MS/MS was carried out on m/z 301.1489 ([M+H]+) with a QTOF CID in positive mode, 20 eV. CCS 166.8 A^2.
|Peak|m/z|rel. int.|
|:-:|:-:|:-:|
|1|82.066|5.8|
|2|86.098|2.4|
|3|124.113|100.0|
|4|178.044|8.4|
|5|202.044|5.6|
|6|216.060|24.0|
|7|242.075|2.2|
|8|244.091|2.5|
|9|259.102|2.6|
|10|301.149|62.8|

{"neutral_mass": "300.1409", "formula": "C16H20N4S", "rdbe": "9", "groups": "tertiary amine, aniline nitrogen, pyrrolidine, thiophene", "smiles": "CC1CC(Nc2cncc(-c3cccs3)n2)CN1C1CC1"}
